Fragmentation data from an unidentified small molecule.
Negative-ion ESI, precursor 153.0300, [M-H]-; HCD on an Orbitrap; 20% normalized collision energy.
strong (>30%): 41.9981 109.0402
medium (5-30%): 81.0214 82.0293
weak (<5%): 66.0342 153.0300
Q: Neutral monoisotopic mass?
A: 154.0378
Q: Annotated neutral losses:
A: CO2 (carbon dioxide) to 109.0402
Q: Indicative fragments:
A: 41.9981 = cyanate
Q: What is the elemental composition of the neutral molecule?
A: C6H6N2O3
Q: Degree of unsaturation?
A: 5
Q: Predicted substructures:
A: carboxylic acid, pyrimidine
Q: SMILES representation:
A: O=C(O)Cn1cccnc1=O
